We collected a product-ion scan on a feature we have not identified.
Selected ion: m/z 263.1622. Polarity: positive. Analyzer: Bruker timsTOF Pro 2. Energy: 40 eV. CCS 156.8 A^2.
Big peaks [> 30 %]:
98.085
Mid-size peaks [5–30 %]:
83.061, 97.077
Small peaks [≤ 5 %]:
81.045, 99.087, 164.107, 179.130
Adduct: [M+H]+
Formula: C12H18N6O
Smiles: Cc1noc(C2CN(Cc3cc[nH]n3)CCN2C)n1
